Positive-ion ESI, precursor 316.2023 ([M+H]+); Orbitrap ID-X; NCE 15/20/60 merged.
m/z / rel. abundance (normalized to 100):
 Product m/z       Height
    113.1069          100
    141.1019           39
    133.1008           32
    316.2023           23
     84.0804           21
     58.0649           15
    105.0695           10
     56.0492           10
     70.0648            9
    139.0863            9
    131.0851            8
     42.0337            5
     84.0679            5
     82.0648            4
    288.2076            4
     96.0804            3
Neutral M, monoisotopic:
315.1947
Report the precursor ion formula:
C18H26N3O2+
Propose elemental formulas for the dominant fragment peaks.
141.1019 C7H13N2O+; 133.1008 C10H13+; 113.1069 C6H13N2+; 105.0695 C8H9+; 84.0804 C5H10N+; 70.0648 C4H8N+; 58.0649 C3H8N+; 56.0492 C3H6N+
State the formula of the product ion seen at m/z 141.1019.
C7H13N2O+
Which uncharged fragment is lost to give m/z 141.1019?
C11H13NO
Which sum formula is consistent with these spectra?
C18H25N3O2
Ring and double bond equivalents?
8
Anyone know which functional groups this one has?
lactam; urea; benzene ring; piperazine
Which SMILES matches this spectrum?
Cc1cccc(C)c1CCNC(=O)N1CCN(C2CC2)C(=O)C1
